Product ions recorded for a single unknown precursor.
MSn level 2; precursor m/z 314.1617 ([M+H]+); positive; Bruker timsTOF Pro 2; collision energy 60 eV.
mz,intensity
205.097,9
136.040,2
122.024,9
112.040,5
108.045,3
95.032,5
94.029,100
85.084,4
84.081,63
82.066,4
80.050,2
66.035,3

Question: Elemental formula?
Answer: C16H19N5O2
Question: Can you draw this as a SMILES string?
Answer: O=C(c1ncccc1O)N1CCCC1Cn1cc(C2CC2)nn1
